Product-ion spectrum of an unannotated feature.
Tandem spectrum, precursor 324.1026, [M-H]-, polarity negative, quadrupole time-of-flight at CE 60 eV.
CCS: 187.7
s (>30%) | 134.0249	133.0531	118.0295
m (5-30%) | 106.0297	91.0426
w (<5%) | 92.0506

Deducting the [M-H]- adduct from the precursor gives 324.1026 + 1.0073 = 325.1099 Da.
Candidate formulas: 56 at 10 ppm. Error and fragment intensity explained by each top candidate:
C14H19N3O4S +0.8 ppm, 100%
C22H15NO2 -1.2 ppm, 100%
C17H16ClN5 +1.4 ppm, 100%
C15H15N7S -3.3 ppm, 100%
No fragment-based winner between C14H19N3O4S and C22H15NO2; C14H19N3O4S is assigned (+0.8 ppm, RDBE 7).
Here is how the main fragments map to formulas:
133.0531 C8H7NO-, loss of C6H11N2O3S
118.0295 C7H4NO-, loss of C7H14N2O3S
92.0506 C6H6N-, loss of C8H12N2O4S
91.0426 C6H5N-, loss of C8H13N2O4S
This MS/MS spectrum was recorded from COCCN(CCC#N)S(=O)(=O)c1ccc(NC(C)=O)cc1, which has the formula C14H19N3O4S.
